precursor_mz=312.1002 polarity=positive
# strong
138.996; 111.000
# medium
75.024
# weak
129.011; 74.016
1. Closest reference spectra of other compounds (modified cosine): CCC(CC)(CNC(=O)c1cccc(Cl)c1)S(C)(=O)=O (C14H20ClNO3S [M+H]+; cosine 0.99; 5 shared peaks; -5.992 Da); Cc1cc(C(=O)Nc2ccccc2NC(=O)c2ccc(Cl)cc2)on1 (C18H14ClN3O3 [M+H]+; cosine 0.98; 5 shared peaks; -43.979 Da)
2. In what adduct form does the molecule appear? [M+H]+
3. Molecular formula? C15H18ClNO4
4. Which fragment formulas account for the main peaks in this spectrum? 138.996 C7H4ClO+; 111.000 C6H4Cl+; 75.024 C6H3+; 74.016 C6H2+
5. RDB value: 7
6. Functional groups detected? carboxylic acid; amide; benzene ring; aryl chloride
7. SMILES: Clc1cccc(C(=O)N(CCC(=O)O)C2CCOCC2)c1
8. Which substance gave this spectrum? 3-[1-(3-chlorophenyl)-N-(oxan-4-yl)formamido]propanoic acid
9. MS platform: Bruker timsTOF Pro 2
10. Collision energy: 60 eV
11. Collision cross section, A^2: 169.1
